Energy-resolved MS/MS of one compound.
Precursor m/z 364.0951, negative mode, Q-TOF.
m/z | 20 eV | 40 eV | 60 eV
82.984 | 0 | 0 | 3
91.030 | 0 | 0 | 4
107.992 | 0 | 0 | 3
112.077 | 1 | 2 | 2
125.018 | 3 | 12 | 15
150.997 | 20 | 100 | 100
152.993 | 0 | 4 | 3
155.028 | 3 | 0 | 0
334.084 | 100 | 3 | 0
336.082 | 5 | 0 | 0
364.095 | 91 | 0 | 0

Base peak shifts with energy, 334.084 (C13H15F3N3O2S-) first, then 150.997 (C6H3N2OS-) at the top of the ramp.
1. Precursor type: [M-H]-
2. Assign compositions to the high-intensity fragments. 334.084 C13H15F3N3O2S-, 150.997 C6H3N2OS-, 125.018 C5H5N2S-
3. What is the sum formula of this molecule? C14H18F3N3O3S
4. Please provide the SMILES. CC1(C)CN(C(=O)Nc2nc3c(s2)COCC3)CC(C(F)(F)F)O1
